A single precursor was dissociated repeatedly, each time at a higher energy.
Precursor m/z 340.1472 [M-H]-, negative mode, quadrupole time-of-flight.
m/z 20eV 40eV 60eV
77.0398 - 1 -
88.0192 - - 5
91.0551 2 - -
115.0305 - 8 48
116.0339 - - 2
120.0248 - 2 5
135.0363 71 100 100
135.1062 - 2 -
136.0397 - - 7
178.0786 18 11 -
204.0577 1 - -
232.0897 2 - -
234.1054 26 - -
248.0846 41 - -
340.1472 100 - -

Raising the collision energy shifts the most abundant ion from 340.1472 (C19H19FN3O2-) to 135.0363 (C7H4FN2-).
Label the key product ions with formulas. 248.0846 C12H11FN3O2-; 234.1054 C12H13FN3O-; 178.0786 C9H9FN3-; 135.0363 C7H4FN2-; 115.0305 C7H3N2-. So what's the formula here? C19H20FN3O2. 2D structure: CC(OCc1ccccc1)C(=O)NCCNc1cccc(F)c1C#N.
